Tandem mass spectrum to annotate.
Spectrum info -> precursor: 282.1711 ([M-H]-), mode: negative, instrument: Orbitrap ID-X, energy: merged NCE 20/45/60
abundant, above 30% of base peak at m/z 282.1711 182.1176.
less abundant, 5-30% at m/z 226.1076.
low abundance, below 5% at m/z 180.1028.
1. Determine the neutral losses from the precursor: C4H8 (butene) to 226.1076
2. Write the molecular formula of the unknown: C15H25NO4
3. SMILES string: C1N(C(=O)OC(C)(C)C)CCC12CCC(C(=O)O)CC2
